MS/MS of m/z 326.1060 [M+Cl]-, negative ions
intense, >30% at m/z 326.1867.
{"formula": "C18H17N3O", "instrument": "Orbitrap ID-X", "collision_energy": "NCE 45%"}
